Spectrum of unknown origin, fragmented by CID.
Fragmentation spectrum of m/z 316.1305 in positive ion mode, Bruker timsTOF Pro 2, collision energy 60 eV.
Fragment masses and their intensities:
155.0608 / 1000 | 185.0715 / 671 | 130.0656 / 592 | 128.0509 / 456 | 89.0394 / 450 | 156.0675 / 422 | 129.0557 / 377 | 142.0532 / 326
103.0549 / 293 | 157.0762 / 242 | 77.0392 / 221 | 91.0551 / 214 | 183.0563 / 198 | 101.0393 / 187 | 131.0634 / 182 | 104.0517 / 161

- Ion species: [M+H]+
- Formula: C16H17N3O4
- Name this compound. 1-(3-{[(oxolan-3-yl)formamido]methyl}phenyl)-1H-pyrazole-3-carboxylic acid
- SMILES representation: O=C(O)c1ccn(-c2cccc(CNC(=O)C3CCOC3)c2)n1
